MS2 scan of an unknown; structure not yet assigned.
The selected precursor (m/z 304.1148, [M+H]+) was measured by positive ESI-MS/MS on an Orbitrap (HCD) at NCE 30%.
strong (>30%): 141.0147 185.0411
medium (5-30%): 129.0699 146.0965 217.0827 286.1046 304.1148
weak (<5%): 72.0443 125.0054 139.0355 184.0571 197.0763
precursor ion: C17H16F2NO2+
formula: C17H15F2NO2
smiles: c1(F)cccc(F)c1C(=O)N1CCOC(c2ccccc2)C1
